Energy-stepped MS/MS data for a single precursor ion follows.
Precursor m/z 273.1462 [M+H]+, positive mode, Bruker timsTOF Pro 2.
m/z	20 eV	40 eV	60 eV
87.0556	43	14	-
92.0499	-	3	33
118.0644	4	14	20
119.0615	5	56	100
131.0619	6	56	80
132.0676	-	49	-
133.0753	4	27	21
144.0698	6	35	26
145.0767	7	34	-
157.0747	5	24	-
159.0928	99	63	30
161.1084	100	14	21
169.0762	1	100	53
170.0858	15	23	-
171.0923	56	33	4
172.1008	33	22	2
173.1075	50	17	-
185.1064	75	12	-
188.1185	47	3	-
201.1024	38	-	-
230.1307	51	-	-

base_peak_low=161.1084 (C10H13N2+); base_peak_high=119.0615 (C7H7N2+)
- What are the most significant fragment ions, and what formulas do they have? 201.1024 C12H13N2O+; 185.1064 C12H13N2+; 173.1075 C11H13N2+; 172.1008 C11H12N2+; 171.0923 C11H11N2+; 170.0858 C11H10N2+; 169.0762 C11H9N2+; 161.1084 C10H13N2+
- Candidate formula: C13H16N6O
- Please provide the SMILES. O=C(Cn1cnnn1)Nc1ccccc1N1CCCC1
